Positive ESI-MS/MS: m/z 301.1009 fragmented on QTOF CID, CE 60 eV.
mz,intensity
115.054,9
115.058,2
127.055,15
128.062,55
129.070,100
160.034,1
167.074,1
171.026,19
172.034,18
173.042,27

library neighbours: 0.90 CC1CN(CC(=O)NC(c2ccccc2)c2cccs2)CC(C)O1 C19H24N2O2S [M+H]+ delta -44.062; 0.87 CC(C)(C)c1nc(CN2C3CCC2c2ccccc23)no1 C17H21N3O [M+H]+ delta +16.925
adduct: [M+H]+
neutral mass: 300.0932
formula: C16H16N2O2S
smiles: C=CCNC(=O)NC(=O)CSc1ccc2ccccc2c1
name: 1-[2-(naphthalen-2-ylsulfanyl)acetyl]-3-(prop-2-en-1-yl)urea
